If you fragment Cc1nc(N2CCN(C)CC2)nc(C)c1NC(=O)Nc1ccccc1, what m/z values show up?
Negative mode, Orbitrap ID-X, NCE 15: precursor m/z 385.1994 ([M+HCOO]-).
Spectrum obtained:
mid-size peaks, 5–30 % at m/z 92.0500	220.1557	246.1351.
big peaks, > 30 % at m/z 339.1927.
